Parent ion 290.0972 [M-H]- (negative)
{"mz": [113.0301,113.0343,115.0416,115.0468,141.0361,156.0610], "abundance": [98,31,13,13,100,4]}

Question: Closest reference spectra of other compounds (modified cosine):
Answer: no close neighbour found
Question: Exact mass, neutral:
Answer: 291.1041
Question: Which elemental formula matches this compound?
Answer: C14H17N3O2S
Question: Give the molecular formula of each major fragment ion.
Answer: 156.0610 C6H10N3S-
Question: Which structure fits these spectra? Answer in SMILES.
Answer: COC(=O)c1ccc(CSc2nc(C(C)C)n[nH]2)cc1
Question: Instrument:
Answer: Bruker timsTOF Pro 2
Question: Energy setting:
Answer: 60 eV
Question: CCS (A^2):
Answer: 175.1
